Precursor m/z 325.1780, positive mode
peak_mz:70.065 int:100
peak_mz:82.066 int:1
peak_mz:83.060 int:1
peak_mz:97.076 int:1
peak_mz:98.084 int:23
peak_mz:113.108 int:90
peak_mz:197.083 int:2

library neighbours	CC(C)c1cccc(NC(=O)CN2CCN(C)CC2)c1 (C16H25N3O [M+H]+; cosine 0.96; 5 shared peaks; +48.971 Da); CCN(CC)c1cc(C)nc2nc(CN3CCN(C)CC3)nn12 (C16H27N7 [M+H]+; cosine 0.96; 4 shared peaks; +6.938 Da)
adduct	[M+H]+
neutral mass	324.1699
candidate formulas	C17H20N6O (+2.7 ppm), C9H24N8O3S (+4.7 ppm), C18H25FO4 (-9.1 ppm); 35 CHNOPSFCl formulas within 10 ppm
formula	C17H20N6O
groups	amide, tertiary amine, nitrile, benzene ring, piperazine, pyrazole
smiles	CN1CCN(CC(=O)Nc2c(C#N)cnn2-c2ccccc2)CC1
name	N-(4-cyano-1-phenyl-1H-pyrazol-5-yl)-2-(4-methylpiperazin-1-yl)acetamide
instrument	Bruker timsTOF Pro 2
collision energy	40 eV
ccs	176.5
